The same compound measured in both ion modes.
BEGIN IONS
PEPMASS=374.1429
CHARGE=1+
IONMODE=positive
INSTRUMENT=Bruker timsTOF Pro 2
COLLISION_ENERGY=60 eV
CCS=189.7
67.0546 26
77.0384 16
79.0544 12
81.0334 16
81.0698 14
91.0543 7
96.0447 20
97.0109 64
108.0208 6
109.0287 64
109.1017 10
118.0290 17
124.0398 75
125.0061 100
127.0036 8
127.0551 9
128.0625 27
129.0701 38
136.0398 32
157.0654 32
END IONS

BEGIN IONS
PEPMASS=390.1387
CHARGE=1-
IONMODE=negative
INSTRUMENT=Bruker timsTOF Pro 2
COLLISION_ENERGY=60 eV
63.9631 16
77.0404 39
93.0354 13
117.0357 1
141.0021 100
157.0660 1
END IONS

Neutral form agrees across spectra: 391.1462 from 374.1429 as [M+H-H2O]+, 391.1460 from 390.1387 as [M-H]-.
{"formula": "C20H25NO5S", "fragments": "from the [M+H-H2O]+ precursor, 136.0398 C7H6NO2+; 125.0061 C6H5OS+; 124.0398 C6H6NO2+; 109.0287 C6H5O2+; 97.0109 C5H5S+", "smiles": "O=C(NCC1(O)CCCCCC1)c1occc1CS(=O)(=O)c1ccccc1"}
